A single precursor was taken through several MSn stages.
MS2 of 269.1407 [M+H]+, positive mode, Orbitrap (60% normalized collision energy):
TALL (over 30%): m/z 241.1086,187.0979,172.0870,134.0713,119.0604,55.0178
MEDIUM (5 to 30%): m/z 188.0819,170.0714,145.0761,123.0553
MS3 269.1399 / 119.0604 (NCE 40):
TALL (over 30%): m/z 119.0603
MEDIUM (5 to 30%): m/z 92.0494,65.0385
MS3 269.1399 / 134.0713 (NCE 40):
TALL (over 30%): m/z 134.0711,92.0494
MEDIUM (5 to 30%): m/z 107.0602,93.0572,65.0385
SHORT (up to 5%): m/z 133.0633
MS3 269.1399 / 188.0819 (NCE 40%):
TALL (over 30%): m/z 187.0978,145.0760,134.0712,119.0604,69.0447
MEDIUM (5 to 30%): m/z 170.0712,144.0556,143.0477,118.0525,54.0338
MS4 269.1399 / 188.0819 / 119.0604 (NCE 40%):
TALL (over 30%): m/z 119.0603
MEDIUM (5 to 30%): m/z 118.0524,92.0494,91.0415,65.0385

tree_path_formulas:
C15H17N4O+, minus C8H10N2O gives C7H7N2+
What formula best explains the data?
C15H16N4O
Write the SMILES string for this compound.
c1ccc2c(c1)ncn2CCc1noc(C2CCC2)n1
